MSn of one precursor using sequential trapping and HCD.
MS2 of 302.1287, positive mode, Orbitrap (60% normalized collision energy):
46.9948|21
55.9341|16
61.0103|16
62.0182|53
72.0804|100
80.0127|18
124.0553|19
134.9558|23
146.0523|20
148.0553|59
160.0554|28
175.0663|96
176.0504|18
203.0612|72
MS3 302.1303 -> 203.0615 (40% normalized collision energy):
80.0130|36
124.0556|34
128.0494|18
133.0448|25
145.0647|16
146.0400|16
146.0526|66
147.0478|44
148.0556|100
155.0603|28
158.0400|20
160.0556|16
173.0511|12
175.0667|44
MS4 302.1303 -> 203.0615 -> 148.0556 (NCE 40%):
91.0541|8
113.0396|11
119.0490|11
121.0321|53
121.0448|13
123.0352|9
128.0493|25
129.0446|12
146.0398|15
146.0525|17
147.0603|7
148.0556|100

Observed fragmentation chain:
C16H17FN3O2+ -(C5H9NO)-> C11H8FN2O+ -(C2HNO)-> C9H7FN+
Q: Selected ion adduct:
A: [M+H]+
Q: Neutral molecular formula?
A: C16H16FN3O2
Q: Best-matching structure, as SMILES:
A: O=C(Cn1nc(-c2ccccc2F)ccc1=O)N1CCCC1
